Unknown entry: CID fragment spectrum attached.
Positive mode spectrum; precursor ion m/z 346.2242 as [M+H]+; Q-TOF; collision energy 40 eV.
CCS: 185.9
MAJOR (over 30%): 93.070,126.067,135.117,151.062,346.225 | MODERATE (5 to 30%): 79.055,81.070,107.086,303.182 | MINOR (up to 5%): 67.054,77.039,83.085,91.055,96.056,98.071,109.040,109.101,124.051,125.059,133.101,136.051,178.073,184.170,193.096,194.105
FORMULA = C18H27N5O2
SMILES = CN(Cc1nnc2c(=O)n(C)ccn12)C(=O)CCCC1CCCCC1
